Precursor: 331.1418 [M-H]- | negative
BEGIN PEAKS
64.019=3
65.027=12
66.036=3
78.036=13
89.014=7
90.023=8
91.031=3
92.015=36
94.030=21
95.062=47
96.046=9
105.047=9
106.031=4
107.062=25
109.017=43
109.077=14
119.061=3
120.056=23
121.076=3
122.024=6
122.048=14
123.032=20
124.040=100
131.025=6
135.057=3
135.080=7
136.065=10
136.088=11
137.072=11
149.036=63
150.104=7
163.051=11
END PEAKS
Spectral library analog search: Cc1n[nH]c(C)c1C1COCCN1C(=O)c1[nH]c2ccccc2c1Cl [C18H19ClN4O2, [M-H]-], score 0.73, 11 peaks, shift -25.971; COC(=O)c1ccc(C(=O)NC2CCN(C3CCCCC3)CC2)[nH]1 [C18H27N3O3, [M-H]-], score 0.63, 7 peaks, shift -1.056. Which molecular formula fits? C16H20N4O4. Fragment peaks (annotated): 149.036 C7H5N2O2-, 124.040 C6H6NO2-, 95.062 C5H7N2-. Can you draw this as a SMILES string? COC(=O)c1ccc(C(=O)N2CCOCC2c2c(C)n[nH]c2C)[nH]1. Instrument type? Bruker timsTOF Pro 2. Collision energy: 60 eV. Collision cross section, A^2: 179.5.
